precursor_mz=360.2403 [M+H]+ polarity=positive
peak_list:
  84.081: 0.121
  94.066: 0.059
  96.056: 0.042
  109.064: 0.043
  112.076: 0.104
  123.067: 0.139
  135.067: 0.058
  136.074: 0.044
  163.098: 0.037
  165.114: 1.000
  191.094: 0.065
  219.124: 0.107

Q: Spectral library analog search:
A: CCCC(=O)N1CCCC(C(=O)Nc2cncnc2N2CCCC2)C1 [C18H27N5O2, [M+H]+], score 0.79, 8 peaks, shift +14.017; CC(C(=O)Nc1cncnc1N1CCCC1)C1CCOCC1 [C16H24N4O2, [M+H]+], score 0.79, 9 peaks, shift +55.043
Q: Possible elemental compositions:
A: C10H31FN9O2P (+2.2 ppm), C19H29N5O2 (+2.5 ppm), C16H33ClF3N3 (+4.2 ppm), C16H30F5N3 (-8.3 ppm); 18 CHNOPSFCl formulas within 10 ppm
Q: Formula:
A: C19H29N5O2
Q: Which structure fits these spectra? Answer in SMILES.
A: CC(C)(C)C(=O)N1CCC(C(=O)Nc2cncnc2N2CCCC2)CC1
Q: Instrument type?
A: Bruker timsTOF Pro 2
Q: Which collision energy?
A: 60 eV
Q: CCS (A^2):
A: 185.0
